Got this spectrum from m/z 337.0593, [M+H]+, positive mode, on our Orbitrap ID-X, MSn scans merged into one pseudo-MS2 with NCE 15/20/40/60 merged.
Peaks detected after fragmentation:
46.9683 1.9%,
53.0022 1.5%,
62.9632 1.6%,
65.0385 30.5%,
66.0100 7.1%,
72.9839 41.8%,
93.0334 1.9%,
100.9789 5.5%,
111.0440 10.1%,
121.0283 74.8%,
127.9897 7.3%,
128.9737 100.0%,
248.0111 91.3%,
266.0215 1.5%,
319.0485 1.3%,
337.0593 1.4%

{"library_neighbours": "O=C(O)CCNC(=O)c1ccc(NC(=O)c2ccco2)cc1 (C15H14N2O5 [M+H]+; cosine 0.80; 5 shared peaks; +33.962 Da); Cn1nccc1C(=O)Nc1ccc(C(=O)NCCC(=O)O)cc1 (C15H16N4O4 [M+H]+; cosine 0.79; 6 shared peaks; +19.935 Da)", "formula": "C15H13ClN2O5", "name": "3-{[4-(5-chlorofuran-2-amido)phenyl]formamido}propanoic acid", "smiles": "O=C(O)CCNC(=O)c1ccc(NC(=O)c2ccc(Cl)o2)cc1"}
